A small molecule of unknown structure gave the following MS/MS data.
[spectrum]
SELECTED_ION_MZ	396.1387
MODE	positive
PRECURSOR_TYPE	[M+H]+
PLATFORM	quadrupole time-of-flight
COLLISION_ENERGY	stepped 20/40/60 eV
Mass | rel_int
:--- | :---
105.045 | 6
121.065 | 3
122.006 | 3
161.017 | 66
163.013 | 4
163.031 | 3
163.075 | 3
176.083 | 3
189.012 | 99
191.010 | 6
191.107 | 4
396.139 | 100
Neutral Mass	395.1304
Precursor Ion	C21H22N3O3S+
Fragments	191.107 C12H15O2+, 189.012 C9H5N2OS+, 163.075 C10H11O2+, 161.017 C8H5N2S+
Formula	C21H21N3O3S
Rdbe	13
Groups	amide, methoxy, benzene ring, pyridine, pyrrolidine, thiazole
Smiles	c1(-c2ccccn2)ncc(C(=O)N2CCC(c3cc(OC)cc(OC)c3)C2)s1
